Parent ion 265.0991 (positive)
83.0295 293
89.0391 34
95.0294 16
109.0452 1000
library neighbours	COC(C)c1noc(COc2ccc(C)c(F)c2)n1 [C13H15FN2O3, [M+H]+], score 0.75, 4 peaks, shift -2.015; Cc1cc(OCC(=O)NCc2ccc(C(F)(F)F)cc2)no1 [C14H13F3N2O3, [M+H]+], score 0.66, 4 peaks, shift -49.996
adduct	[M+H]+
formula	C13H13FN2O3
fragments	109.0452 C7H6F+; 89.0391 C7H5+
smiles	Cc1cc(OCC(=O)NCc2ccccc2F)no1
instrument	Bruker timsTOF Pro 2
collision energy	60 eV
